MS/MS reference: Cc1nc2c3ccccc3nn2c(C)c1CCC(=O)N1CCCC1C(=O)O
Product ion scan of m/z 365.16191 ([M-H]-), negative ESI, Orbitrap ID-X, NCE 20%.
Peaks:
114.05558 [100]
196.08742 [3]
250.09793 [7]
321.17169 [16]
365.16158 [74]
